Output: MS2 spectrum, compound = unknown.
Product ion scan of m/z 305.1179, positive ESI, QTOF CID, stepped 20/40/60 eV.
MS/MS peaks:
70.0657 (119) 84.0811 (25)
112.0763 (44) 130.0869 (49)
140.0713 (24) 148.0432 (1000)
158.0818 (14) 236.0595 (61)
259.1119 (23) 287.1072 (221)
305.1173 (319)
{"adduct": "[M+H]+", "neutral_mass": "304.1093", "precursor_ion": "C12H21N2O5S+", "fragments": "287.1072 C12H19N2O4S+; 148.0432 C5H10NO2S+; 70.0657 C4H8N+", "formula": "C12H20N2O5S", "rdbe": "4", "groups": "carboxylic acid; amide; sulfonamide; piperidine; pyrrolidine", "smiles": "CS(=O)(=O)N1CCCC1C(=O)N1CCCC(C(=O)O)C1"}
